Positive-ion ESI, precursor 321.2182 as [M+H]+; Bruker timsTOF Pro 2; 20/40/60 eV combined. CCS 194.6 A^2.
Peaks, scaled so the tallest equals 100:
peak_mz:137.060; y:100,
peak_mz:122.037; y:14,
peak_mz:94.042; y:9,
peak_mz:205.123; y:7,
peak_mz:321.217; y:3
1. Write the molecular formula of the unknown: C18H28N2O3
2. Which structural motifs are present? amide, methoxy, primary amine, benzene ring
3. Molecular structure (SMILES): COc1cc(CNC(=O)CC(C)(C)N)ccc1OC1CCCC1
